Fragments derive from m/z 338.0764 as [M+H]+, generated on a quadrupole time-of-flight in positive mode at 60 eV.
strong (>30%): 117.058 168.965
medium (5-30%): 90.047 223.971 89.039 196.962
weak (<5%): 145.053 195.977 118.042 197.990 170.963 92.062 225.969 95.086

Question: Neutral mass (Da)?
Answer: 337.0677
Question: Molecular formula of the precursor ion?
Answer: C16H21BrNO2+
Question: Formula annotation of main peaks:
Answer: 168.965 C7H6Br+; 117.058 C8H7N+; 90.047 C7H6+
Question: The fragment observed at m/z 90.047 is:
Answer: C7H6+
Question: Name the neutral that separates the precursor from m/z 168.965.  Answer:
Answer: C9H15NO2
Question: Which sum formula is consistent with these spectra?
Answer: C16H20BrNO2
Question: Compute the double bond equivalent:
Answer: 7
Question: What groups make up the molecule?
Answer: amide; alcohol; benzene ring; aryl bromide
Question: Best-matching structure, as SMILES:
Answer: c1c(Br)ccc2c1CN(C(=O)CC1CC(O)C1(C)C)C2
